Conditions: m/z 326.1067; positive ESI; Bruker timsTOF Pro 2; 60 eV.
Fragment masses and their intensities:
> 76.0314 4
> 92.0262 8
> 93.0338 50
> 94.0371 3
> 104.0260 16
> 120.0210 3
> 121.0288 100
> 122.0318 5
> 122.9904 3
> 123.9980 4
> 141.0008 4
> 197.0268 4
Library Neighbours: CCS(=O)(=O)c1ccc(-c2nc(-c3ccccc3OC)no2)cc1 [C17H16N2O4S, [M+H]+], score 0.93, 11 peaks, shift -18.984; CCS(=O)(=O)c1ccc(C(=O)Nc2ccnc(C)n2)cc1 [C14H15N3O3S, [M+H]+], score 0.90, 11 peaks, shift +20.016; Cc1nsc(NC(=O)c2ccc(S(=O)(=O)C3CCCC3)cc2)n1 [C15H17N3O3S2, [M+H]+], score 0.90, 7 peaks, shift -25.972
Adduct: [M+H]+
Formula: C15H19NO5S
Smiles: CCS(=O)(=O)c1ccc(C(=O)N2CCCC(C(=O)O)C2)cc1
